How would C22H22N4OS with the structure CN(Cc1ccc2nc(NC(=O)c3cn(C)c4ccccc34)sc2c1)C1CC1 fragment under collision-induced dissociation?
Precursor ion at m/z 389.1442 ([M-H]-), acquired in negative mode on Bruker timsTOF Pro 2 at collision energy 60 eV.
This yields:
319.0772 (131, C18H13N3OS-), 275.0658 (163), 189.0123 (73, C9H5N2OS-), 161.0180 (999, C8H5N2S-), 134.0075 (399, C7H4NS-), 130.0666 (50, C9H8N-)
CCS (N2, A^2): 209.6
